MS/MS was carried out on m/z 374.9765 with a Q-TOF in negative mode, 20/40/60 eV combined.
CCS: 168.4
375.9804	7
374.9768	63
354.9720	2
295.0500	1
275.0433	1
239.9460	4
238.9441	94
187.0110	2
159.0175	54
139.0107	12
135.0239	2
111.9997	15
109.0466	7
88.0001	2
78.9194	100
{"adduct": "[M-H]-", "neutral_mass": "375.9834", "formula": "C14H9BrF4N2O", "smiles": "O=C(Cc1ccccc1F)Nc1ncc(C(F)(F)F)cc1Br"}
